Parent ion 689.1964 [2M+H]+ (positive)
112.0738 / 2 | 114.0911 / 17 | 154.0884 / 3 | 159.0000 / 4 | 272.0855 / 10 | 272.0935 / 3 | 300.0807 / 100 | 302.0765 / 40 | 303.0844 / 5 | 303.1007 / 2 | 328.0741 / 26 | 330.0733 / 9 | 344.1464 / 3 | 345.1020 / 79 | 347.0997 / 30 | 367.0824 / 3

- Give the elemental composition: C15H18ClFN2O4
- Output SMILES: COCC1(C(N)=O)CCCN1C(=O)COc1ccc(F)c(Cl)c1
- Which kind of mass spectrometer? Bruker timsTOF Pro 2
- Energy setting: 20/40/60 eV combined
- CCS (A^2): 235.3
